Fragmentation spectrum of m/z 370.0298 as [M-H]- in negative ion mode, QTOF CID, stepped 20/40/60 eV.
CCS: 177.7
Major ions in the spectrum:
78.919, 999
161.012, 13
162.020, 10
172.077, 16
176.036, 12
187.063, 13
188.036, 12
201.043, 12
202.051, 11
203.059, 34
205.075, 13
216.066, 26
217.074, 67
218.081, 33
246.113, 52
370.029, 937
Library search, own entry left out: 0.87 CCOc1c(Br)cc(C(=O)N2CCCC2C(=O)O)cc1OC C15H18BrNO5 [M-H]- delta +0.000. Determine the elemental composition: C15H18BrNO5. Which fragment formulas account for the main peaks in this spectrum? 246.113 C14H16NO3-, 217.074 C12H11NO3-, 78.919 Br-. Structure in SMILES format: CCOc1c(Br)cc(C(=O)N(CC(=O)O)C2CC2)cc1OC.
